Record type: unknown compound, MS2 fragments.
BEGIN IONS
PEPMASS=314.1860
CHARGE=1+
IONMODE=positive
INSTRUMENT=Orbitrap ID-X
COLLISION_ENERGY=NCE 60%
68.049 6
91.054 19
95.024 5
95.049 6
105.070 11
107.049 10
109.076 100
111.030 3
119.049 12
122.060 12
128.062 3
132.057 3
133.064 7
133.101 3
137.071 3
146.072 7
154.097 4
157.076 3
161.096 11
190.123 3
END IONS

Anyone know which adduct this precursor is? [M+H]+
Computed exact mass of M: 313.1790
Assign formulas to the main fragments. 161.096 C11H13O+, 133.064 C9H9O+, 122.060 C7H8NO+, 119.049 C8H7O+, 109.076 C6H9N2+, 107.049 C7H7O+, 105.070 C8H9+, 91.054 C7H7+
Anyone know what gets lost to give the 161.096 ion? C7H11N3O
Best-fit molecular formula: C18H23N3O2
Determine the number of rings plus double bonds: 9
Structure, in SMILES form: Cc1n[nH]c(C)c1CC(=O)NC1CC(C)(C)Oc2ccccc21
